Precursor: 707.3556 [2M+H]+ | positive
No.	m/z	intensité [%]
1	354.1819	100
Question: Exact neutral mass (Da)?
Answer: 353.1739
Question: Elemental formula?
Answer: C20H23N3O3
Question: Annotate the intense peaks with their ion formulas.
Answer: 354.1819 C20H24N3O3+
Question: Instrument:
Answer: Bruker timsTOF Pro 2
Question: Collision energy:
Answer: 20 eV
Question: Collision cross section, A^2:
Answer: 262.3
